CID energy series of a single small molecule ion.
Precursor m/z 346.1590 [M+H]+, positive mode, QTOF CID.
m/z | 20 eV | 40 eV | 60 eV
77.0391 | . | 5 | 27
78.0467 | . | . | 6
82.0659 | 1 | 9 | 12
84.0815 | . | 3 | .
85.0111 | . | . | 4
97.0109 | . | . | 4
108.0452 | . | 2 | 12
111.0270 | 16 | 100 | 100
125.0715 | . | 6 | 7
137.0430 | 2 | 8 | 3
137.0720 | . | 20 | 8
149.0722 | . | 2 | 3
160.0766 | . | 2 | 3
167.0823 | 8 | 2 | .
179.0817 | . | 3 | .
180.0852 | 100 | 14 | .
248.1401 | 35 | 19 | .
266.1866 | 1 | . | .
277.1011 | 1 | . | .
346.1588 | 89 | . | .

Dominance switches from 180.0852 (C10H14NS+) to 111.0270 (C6H7S+) across the collision energy range.
{"formula": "C18H23N3O2S", "smiles": "CC(=O)NCc1cc(OC2CCN(CCc3cccs3)C2)ccn1"}
